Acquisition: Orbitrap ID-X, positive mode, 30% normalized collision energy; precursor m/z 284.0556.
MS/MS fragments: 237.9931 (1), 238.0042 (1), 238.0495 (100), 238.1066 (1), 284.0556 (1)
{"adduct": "[M+H]+", "formula": "C13H11F2NO2S", "fragments": "238.0495 C12H10F2NS+", "rdbe": "8", "groups": "carboxylic acid; benzene ring; thiazole; aryl fluoride", "smiles": "CC(C)(C(=O)O)c1csc(-c2c(F)cccc2F)n1"}
